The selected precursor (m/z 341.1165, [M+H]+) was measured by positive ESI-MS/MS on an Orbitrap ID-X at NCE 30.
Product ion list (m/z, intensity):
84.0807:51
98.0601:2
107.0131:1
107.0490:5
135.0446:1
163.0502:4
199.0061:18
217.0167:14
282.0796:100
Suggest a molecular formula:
C15H20N2O5S
Groups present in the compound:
amide, sulfonamide, benzene ring, piperidine
What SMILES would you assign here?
CNC(=O)C1CCCCN1S(=O)(=O)c1cccc2c1OCCO2
